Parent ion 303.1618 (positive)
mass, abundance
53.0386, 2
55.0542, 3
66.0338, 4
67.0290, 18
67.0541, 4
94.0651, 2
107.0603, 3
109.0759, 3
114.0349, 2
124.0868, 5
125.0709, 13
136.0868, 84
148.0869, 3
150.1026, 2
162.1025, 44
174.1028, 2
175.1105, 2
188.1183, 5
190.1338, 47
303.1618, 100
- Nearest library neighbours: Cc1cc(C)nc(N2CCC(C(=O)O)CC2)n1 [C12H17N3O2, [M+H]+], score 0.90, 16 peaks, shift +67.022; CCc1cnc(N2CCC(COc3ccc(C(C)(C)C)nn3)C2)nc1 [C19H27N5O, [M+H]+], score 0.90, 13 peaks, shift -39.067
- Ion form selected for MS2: [M+H]+
- Give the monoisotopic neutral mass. 302.1543
- Molecular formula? C16H19FN4O
- Which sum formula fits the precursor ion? C16H20FN4O+
- Major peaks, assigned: 190.1338 C11H16N3+, 188.1183 C11H14N3+, 162.1025 C9H12N3+, 136.0868 C7H10N3+, 124.0868 C6H10N3+, 109.0759 C6H9N2+, 67.0541 C5H7+, 66.0338 C4H4N+
- Suggested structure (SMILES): Cc1cc(C)nc(N2CCC(COc3ccc(F)cn3)C2)n1
- MS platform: Orbitrap ID-X, MSn scans merged into one pseudo-MS2
- CE: NCE 20/40/45/60 merged
